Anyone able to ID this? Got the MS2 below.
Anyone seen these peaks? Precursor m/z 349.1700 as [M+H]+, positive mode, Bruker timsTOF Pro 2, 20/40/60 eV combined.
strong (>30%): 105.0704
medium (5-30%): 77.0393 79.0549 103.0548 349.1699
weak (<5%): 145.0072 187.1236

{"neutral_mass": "348.1620", "diagnostic_ions": "77.0393 = phenyl", "formula": "C17H24N4O2S", "rdbe": "8", "groups": "secondary amine; sulfonamide; benzene ring; piperidine; pyrazole", "smiles": "Cc1ccccc1CNC1CCN(S(=O)(=O)c2cnn(C)c2)CC1", "name": "1-[(1-methyl-1H-pyrazol-4-yl)sulfonyl]-N-[(2-methylphenyl)methyl]piperidin-4-amine"}
